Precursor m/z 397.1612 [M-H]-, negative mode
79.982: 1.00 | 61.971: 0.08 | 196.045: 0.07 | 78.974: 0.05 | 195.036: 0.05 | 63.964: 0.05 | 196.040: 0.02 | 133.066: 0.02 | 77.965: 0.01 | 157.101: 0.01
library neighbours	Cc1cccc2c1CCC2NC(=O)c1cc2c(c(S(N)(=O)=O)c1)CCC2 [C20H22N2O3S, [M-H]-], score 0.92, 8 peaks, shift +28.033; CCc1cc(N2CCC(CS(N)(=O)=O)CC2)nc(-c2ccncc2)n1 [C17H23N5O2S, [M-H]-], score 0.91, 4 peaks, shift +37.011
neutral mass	398.1664
formula	C22H26N2O3S
precursor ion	C22H25N2O3S-
fragments	196.045 C9H10NO2S-, 79.982 H2NO2S-, 61.971 NOS-
smiles	N(C(=O)c1cc2c(c(S(N)(=O)=O)c1)CCC2)C1CCc2ccc(C(C)C)cc21
instrument	Bruker timsTOF Pro 2
collision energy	60 eV
ccs	209.4
